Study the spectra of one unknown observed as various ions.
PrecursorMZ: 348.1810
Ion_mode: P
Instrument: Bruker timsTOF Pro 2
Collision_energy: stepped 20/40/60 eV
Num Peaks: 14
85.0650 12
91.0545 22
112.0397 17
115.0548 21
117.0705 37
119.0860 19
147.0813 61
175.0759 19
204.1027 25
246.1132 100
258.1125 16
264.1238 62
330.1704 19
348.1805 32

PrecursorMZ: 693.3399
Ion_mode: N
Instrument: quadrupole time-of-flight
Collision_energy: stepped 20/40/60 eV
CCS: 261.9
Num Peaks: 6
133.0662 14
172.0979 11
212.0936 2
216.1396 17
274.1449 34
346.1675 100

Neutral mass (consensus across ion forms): 347.1737 from 348.1810 as [M+H]+; 347.1736 from 693.3399 as [2M-H]-
State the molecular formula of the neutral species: C19H25NO5. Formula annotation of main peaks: from the [2M-H]- precursor, 346.1675 C19H24NO5-, 274.1449 C16H20NO3-, 216.1396 C14H18NO-, 172.0979 C8H14NO3-, 133.0662 C9H9O-. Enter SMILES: c12cc(OCC(=O)N(CCC(=O)O)C3CCOCC3)ccc1CCC2. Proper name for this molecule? 3-[2-(2,3-dihydro-1H-inden-5-yloxy)-N-(oxan-4-yl)acetamido]propanoic acid.
